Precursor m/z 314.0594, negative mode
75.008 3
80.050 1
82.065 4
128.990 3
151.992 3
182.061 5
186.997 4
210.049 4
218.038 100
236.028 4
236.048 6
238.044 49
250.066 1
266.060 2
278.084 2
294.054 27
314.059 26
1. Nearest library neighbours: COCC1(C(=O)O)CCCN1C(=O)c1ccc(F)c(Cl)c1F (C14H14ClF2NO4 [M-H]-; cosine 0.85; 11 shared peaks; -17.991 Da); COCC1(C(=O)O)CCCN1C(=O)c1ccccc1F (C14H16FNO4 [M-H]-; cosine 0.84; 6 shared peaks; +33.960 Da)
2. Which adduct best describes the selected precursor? [M-H]-
3. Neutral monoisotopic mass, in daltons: 315.0674
4. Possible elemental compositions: C14H15ClFNO4 (-2.2 ppm), C11H15ClN5O2P (+4.7 ppm), C15H10F5NO (-5.0 ppm), C11H9N9OS (+5.1 ppm); 64 CHNOPSFCl formulas within 10 ppm
5. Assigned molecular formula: C14H15ClFNO4
6. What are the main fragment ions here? 294.054 C14H13ClNO4-, 238.044 C12H10ClFNO-, 236.048 C12H11ClNO2-, 236.028 C12H8ClFNO-, 218.038 C12H9ClNO-, 210.049 C11H10ClFN-, 82.065 C5H8N-
7. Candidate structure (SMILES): COCC1(C(=O)O)CCCN1C(=O)c1ccc(Cl)cc1F
8. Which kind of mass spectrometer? Bruker timsTOF Pro 2
9. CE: 20 eV
10. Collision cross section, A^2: 166.2
